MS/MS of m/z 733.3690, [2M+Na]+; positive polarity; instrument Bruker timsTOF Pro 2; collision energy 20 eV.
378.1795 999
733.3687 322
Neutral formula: C20H25N3O3
RDBE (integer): 10
